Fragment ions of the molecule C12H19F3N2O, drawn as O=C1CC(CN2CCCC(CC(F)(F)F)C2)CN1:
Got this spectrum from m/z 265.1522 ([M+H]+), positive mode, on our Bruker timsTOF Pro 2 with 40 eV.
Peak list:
LARGE (>30%): [98.061 [C5H8NO+] / 168.100 [C7H13F3N+] / 180.100 [C8H13F3N+]]
MEDIUM (5-30%): [117.052 [C6H7F2+] / 166.084 [C7H11F3N+] / 236.126 [C11H17F3NO+] / 265.153 [C12H20F3N2O+]]
SMALL (<5%): [70.066 [C4H8N+] / 73.046 [C4H6F+] / 80.050 [C5H6N+] / 81.034 [C5H5O+] / 97.046 / 111.061 [C7H8F+] / 123.042 [C5H6F3+] / 131.067 [C7H9F2+] / 137.058 [C6H8F3+] / 178.085 [C8H11F3N+]]
Ion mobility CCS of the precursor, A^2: 155.6
